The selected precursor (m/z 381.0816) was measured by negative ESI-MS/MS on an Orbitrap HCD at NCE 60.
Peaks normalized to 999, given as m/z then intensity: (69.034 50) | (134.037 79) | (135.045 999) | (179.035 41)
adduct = [M-H]-
neutral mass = 382.0900
formula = C17H18O10
fragments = 179.035 C9H7O4-; 135.045 C8H7O2-; 134.037 C8H6O2-; 69.034 C4H5O-
class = Phenylpropanoids and polyketides > Cinnamic acids and derivatives > Hydroxycinnamic acids and derivatives
smiles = O=C(C=Cc1ccc(O)c(O)c1)OC1C(O)C=C(C(=O)O)OC1C(O)CO
